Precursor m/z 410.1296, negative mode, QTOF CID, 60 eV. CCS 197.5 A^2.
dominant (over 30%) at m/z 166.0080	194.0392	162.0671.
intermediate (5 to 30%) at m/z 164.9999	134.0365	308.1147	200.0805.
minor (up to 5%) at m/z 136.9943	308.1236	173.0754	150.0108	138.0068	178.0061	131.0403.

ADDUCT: [M-H]-
NEUTRAL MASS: 411.1365
PRECURSOR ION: C20H20N5O3S-
FRAGMENTS: 194.0392 C8H8N3OS-; 166.0080 C6H4N3OS-; 162.0671 C8H8N3O-
FORMULA: C20H21N5O3S
RDBE: 13
GROUPS: amide, lactam, thioether, benzene ring, furan
SMILES: CCn1c(SCC(=O)Nc2cccc(N3CCCC3=O)c2)nnc1-c1ccco1
NAME: 2-{[4-ethyl-5-(furan-2-yl)-4H-1,2,4-triazol-3-yl]sulfanyl}-N-[3-(2-oxopyrrolidin-1-yl)phenyl]acetamide
